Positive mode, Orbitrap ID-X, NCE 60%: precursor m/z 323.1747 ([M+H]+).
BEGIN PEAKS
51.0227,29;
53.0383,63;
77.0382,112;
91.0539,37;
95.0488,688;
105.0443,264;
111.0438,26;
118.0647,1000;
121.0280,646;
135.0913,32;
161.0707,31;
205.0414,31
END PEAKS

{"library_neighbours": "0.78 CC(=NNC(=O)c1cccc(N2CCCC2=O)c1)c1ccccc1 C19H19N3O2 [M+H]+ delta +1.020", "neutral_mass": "322.1681", "formula": "C20H22N2O2", "smiles": "c1cccc(C(C)=NNC(=O)c2ccc(OC3CCCC3)cc2)c1"}
